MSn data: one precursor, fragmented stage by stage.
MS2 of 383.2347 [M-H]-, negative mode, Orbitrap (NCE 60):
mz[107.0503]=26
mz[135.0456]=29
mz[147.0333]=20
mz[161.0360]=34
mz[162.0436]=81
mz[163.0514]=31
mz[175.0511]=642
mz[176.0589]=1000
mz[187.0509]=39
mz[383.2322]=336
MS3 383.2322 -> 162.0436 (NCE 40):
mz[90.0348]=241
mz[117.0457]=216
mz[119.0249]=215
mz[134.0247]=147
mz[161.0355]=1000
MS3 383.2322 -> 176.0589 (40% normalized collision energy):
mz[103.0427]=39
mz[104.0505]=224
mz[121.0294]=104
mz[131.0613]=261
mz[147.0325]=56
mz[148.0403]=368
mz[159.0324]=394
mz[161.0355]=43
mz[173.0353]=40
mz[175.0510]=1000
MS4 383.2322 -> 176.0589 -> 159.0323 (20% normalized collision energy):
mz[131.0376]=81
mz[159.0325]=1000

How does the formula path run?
C23H31N2O3- -(C15H25O)-> C8H6N2O2-
C23H31N2O3- -(C14H23O)-> C9H8N2O2- -(H3N)-> C9H5NO2-
1. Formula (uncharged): C23H32N2O3
2. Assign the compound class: Isoindoles
3. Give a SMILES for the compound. CC1CCC2C(C)(C)C(O)CCC2(C)C12Cc1c(O)cc3c(c1O2)C(N)=NC3
